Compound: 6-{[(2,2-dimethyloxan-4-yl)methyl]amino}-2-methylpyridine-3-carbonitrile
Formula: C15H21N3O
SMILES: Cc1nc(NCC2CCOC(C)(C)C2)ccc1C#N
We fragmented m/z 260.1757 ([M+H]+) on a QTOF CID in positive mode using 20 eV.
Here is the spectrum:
- strong, > 30 %: 109.102 146.072 260.176
- medium, 5–30 %: 67.054 81.070 83.085 127.113 134.072
